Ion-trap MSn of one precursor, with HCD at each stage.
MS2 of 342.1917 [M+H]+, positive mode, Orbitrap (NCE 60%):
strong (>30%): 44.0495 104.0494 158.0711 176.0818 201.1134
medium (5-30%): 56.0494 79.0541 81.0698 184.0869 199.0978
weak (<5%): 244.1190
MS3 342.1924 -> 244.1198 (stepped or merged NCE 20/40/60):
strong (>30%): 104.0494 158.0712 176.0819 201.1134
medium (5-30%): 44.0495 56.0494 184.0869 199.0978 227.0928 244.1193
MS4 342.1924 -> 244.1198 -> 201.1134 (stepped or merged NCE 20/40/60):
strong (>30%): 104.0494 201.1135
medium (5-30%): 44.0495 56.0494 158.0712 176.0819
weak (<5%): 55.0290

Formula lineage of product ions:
C18H24N5O2+ -(C6H10O)-> C12H14N5O+ -(CHNO)-> C11H13N4+
1. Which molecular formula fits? C18H23N5O2
2. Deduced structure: O=C(NC1CCC(O)CC1)N1CCn2c(nnc2-c2ccccc2)C1
